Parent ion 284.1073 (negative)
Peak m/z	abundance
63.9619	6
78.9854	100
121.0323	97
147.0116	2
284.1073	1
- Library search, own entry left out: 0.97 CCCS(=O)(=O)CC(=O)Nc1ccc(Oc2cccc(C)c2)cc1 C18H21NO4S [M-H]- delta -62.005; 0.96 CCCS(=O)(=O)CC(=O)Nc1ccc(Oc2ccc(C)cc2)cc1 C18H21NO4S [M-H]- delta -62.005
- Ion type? [M-H]-
- Possible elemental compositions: C12H19N3O3S (-0.5 ppm), C15H15F4N (+1.8 ppm), C12H16F5NO (-2.2 ppm), C13H12FN7 (+2.6 ppm), C12H17ClFN5 (-3.8 ppm); 14 CHNOPSFCl formulas within 5 ppm
- Formula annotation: C12H19N3O3S
- Putative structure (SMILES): CC(C)S(=O)(=O)CC(=O)Nc1c2c(nn1C)CCC2
- Instrument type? Orbitrap ID-X
- CE: 30% (normalized)
